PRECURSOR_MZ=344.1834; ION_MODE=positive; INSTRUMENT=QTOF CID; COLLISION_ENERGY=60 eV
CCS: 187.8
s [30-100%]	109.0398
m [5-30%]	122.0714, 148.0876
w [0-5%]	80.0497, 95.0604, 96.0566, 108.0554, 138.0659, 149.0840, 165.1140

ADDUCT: [M+H]+
FORMULA: C16H21N7O2
SMILES: Cc1cc(C(=O)NCCC(=O)N2CCN(c3ncccn3)CC2)[nH]n1
